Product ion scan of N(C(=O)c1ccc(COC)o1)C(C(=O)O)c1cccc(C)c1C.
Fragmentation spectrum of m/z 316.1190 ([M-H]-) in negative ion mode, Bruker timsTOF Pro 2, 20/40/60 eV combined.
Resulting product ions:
# high
111.044, 272.128
# mid
132.081
# low
87.042, 93.034, 124.040
